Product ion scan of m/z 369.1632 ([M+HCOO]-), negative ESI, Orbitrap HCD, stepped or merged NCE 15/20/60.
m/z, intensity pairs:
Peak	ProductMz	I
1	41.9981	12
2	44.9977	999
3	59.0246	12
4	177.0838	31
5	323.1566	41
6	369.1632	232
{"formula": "C17H22F2N2O2", "groups": "urea; benzene ring", "smiles": "O=C(NCC1CCOc2ccccc21)NC1CCC(F)(F)CC1"}
